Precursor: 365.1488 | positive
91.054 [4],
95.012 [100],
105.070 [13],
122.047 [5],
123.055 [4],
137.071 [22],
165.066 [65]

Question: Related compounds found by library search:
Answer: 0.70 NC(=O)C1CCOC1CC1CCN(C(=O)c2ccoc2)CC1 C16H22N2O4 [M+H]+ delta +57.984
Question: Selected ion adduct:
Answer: [M+H]+
Question: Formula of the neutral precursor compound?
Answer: C21H20N2O4
Question: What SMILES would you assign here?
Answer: C(CC(=O)Nc1ccc(OC)c(NC(=O)c2ccco2)c1)c1ccccc1
Question: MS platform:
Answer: Orbitrap ID-X
Question: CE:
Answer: 60% (normalized)
